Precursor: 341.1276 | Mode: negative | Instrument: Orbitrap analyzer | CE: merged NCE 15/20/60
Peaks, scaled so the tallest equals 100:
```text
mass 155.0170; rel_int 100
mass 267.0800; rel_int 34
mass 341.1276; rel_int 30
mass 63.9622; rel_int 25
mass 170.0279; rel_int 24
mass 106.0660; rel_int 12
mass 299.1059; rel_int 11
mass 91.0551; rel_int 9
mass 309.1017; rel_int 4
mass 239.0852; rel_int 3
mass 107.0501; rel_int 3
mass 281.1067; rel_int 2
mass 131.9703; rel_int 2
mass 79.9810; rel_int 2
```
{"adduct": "[M-H]-", "formula": "C14H22N4O4S", "class": "Carboxylic acids and derivatives / Amino acids, peptides, and analogues", "smiles": "COC(=O)C(CCCN=C(N)N)NS(=O)(=O)c1ccc(C)cc1", "name": "Tame"}
